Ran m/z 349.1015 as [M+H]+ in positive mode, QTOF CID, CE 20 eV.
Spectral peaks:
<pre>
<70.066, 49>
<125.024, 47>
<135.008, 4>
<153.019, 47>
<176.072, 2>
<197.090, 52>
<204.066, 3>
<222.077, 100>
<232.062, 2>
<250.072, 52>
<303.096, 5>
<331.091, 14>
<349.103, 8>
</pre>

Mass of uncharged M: 348.0933
Parent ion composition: C14H16F3N2O5+
What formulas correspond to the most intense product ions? 250.072 C12H12NO5+; 222.077 C11H12NO4+; 197.090 C7H12F3N2O+
Give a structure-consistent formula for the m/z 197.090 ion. C7H12F3N2O+
The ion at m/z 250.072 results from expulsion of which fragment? C2H4F3N
Which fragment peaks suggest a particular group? 70.066 = pyrrolinium (proline/pyrrolidine immonium)
Neutral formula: C14H15F3N2O5
Rings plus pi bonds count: 7
Notes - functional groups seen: carboxylic acid; amide; pyrrolidine; furan; trifluoromethyl
Propose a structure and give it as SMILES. O=C(O)Cc1occc1C(=O)N1CCCC1C(=O)NCC(F)(F)F
